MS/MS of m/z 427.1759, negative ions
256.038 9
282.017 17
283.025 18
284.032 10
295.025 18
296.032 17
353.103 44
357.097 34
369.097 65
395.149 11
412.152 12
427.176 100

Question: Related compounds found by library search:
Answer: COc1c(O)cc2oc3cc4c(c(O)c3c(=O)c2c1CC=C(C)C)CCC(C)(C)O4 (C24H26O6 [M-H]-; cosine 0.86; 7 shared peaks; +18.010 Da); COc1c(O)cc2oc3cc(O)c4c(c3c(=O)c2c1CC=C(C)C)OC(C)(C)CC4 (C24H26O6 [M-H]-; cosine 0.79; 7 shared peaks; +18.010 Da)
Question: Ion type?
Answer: [M-H]-
Question: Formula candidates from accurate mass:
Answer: C24H28O7 (-0.8 ppm), C20H25ClN8O (-1.9 ppm), C19H37ClO4S2 (+2.3 ppm), C13H21F5N10O (+2.8 ppm); 76 CHNOPSFCl formulas within 5 ppm
Question: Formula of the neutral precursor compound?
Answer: C24H28O7
Question: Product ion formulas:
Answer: 412.152 C23H24O7-, 395.149 C23H23O6-, 357.097 C19H17O7-, 353.103 C20H17O6-, 284.032 C15H8O6-, 283.025 C15H7O6-, 256.038 C14H8O5-
Question: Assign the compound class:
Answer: Organoheterocyclic compounds / Benzopyrans
Question: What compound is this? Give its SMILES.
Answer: COc1c(O)cc2oc3cc(O)c(CCC(C)(C)O)c(O)c3c(=O)c2c1CC=C(C)C
Question: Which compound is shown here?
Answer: Cratoxylone
Question: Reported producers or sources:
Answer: Garcinia dulcis, Garcinia cowa
Question: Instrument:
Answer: Orbitrap ID-X, MSn scans merged into one pseudo-MS2
Question: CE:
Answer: merged NCE 20/40/45/60
